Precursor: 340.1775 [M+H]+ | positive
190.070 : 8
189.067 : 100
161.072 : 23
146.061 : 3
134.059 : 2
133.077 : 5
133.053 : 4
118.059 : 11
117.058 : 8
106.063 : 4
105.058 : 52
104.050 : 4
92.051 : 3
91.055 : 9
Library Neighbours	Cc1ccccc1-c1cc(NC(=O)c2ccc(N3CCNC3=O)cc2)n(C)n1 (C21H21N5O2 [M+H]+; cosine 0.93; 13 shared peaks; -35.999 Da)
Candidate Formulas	C12H27Cl2N7 (-0.8 ppm), C18H21N5O2 (+2.1 ppm), C16H26N3O3P (-2.8 ppm), C15H31ClNO3P (-8.2 ppm); 33 CHNOPSFCl formulas within 10 ppm
Formula	C18H21N5O2
Smiles	O=C(NC1CCCC1n1ccnc1)c1ccc(N2CCNC2=O)cc1
Instrument	Bruker timsTOF Pro 2
Collision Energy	60 eV
Ccs	175.1
